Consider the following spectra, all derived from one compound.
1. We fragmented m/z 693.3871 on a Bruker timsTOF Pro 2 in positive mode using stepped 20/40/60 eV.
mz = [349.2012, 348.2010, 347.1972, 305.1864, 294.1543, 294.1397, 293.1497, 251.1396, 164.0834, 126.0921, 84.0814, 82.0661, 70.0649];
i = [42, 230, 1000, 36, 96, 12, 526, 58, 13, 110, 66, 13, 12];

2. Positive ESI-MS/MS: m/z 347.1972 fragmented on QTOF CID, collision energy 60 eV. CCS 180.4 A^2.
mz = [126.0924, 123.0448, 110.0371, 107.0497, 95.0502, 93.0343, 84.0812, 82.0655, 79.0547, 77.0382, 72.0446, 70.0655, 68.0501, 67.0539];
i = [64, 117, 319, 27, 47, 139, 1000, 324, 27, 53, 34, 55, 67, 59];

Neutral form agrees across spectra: 346.1899 from 693.3871 as [2M+H]+; 346.1899 from 347.1972 as [M+H]+.
1. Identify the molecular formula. C19H26N2O4
2. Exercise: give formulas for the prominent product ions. from the [M+H]+ precursor, 123.0448 C7H7O2+; 110.0371 C6H6O2+; 93.0343 C6H5O+; 84.0812 C5H10N+; 82.0655 C5H8N+
3. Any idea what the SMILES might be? CC(=O)N1CCC(NC(=O)COc2ccc(OCC3CC3)cc2)CC1
4. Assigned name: N-(1-acetylpiperidin-4-yl)-2-[4-(cyclopropylmethoxy)phenoxy]acetamide
